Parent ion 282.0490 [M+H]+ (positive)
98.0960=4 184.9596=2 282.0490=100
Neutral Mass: 281.0415
Formula: C13H16BrNO
Fragments: 98.0960 C6H12N+
Rdbe: 6
Groups: secondary amine; benzene ring; piperidine; aryl bromide
Smiles: c1cc(Br)cc2c1OC1(CCNCC1)CC2
Instrument: Orbitrap ID-X
Collision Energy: NCE 20
